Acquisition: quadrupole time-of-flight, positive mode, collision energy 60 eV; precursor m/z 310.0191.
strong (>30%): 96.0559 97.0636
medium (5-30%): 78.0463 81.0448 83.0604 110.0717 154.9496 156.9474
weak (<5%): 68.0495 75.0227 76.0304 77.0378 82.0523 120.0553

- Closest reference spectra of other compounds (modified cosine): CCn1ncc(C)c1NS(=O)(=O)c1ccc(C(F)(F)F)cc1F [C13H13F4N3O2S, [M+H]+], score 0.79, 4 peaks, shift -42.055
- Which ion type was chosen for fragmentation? [M+H]+
- Formula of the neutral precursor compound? C12H12BrN3O2
- Characteristic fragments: 77.0378 = phenyl
- Putative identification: 2-(4-bromophenoxy)-N-(3-methyl-1H-pyrazol-5-yl)acetamide
- Inferred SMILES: Cc1cc(NC(=O)COc2ccc(Br)cc2)[nH]n1
